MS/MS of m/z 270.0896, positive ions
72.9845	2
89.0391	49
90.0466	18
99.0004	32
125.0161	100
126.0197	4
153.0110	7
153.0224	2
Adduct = [M+H]+
Formula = C13H16ClNO3
Fragments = 153.0110 C8H6ClO+; 125.0161 C7H6Cl+; 90.0466 C7H6+; 89.0391 C7H5+
Rdbe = 6
Smiles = O=C(c1ccc(Cl)c(C)c1)N(CCC)CC(=O)O
Instrument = Bruker timsTOF Pro 2
Collision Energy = 60 eV
Ccs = 160.7
